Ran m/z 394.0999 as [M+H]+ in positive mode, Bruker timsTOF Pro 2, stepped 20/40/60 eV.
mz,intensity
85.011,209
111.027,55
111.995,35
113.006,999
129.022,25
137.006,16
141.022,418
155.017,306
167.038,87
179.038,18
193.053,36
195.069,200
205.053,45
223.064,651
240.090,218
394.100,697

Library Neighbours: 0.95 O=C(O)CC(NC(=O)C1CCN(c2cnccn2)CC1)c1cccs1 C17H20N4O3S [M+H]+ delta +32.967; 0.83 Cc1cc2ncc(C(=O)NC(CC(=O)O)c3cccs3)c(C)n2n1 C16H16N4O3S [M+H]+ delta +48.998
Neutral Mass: 393.0914
Candidate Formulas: C24H15N3OS (-2.4 ppm), C18H20ClN3O3S (+3.1 ppm), C11H14F3N9O2S (-4.3 ppm), C16H11F4N7O (-8.9 ppm); 166 CHNOPSFCl formulas within 10 ppm
Formula: C18H20ClN3O3S
Smiles: O=C(O)CC(NC(=O)C1CCN(c2ccc(Cl)cn2)CC1)c1cccs1
